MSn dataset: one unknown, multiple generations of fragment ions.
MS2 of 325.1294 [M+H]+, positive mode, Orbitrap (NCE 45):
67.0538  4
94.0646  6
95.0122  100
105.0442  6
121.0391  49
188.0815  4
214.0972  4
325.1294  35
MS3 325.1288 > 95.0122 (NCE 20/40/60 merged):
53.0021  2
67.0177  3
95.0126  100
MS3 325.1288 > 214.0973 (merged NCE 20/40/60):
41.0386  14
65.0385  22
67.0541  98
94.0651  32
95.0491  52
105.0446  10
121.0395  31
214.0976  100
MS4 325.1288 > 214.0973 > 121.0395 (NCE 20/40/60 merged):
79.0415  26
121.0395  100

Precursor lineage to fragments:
C17H17N4O3+ -(C12H14N4O)-> C5H3O2+
C17H17N4O3+ -(C5H5NO2)-> C12H12N3O+ -(C6H7N)-> C6H5N2O+
formula: C17H16N4O3
smiles: O=C(c1ccco1)N1CCCC(c2nc(-c3ccncc3)no2)C1
name: 4-{5-[1-(furan-2-carbonyl)piperidin-3-yl]-1,2,4-oxadiazol-3-yl}pyridine
